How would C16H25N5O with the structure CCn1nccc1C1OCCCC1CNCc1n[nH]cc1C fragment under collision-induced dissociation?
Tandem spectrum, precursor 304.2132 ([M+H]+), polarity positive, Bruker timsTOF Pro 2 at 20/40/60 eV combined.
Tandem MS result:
mz,intensity,formula
81.045,3,C4H5N2+
95.061,92,C5H7N2+
109.077,4,C6H9N2+
121.076,2,C7H9N2+
124.087,30,C6H10N3+
135.092,4,C8H11N2+
181.134,100,C10H17N2O+
210.160,3,C11H20N3O+
304.214,10,C16H26N5O+
Ion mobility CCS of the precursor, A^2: 173.7
